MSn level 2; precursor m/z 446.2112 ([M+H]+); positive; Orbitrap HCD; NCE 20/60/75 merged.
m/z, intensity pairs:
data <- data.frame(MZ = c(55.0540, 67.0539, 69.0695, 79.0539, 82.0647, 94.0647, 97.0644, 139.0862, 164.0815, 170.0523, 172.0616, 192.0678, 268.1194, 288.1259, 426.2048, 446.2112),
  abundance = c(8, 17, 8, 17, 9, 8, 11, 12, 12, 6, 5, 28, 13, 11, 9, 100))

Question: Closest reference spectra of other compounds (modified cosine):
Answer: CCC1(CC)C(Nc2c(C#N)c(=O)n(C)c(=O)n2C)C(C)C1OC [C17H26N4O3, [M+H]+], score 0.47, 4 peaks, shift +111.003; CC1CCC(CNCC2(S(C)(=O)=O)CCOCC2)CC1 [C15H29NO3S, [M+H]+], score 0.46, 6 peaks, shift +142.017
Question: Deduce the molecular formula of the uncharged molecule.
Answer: C21H25F2N7O2
Question: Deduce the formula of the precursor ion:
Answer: C21H26F2N7O2+
Question: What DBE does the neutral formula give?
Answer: 12
Question: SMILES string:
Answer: Nc1cc(C(F)F)c(-c2nc(N3C4CCC3COC4)nc(N3C4CCC3COC4)n2)cn1
